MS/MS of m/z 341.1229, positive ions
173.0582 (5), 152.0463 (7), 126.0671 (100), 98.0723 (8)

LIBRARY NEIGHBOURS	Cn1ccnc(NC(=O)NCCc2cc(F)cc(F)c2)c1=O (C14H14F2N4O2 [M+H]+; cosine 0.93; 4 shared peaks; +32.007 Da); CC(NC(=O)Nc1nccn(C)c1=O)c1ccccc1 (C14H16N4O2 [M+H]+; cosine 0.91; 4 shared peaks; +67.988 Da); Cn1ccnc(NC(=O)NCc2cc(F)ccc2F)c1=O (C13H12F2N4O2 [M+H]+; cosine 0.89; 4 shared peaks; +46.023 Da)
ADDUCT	[M+H]+
FORMULA	C15H15F3N4O2
GROUPS	urea, benzene ring, trifluoromethyl
SMILES	O=c1c(NC(=O)NCc2ccccc2CC(F)(F)F)nccn1C
INSTRUMENT	Bruker timsTOF Pro 2
COLLISION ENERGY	40 eV
CCS	174.9
